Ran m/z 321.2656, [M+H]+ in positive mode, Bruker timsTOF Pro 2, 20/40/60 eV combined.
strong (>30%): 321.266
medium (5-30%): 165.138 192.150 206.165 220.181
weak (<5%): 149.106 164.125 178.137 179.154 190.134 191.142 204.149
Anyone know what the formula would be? C18H32N4O. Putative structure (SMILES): C1CN(CC(C)O)C(C)CN1c1cc(C(C)C)nc(C(C)C)n1.
